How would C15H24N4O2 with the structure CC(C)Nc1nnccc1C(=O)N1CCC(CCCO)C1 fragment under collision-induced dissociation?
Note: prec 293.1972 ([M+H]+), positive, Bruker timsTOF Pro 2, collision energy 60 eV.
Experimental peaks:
66.0351:22[C4H4N+] 68.0507:5[C4H6N+] 69.0457:3 79.0299:4[C4H3N2+] 80.0139:7 82.0664:3[C5H8N+] 94.0408:8[C4H4N3+] 95.0484:8[C6H7O+] 95.0615:5 95.0859:7[C7H11+] 96.0563:31[C4H6N3+] 97.0404:45 111.0814:3[C7H11O+] 112.1130:6[C7H14N+] 113.0969:6[C7H13O+] 122.0358:49[C5H4N3O+] 124.0512:100[C5H6N3O+] 130.1234:15[C7H16NO+] 146.0722:7[C8H8N3+]
CCS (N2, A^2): 172.2
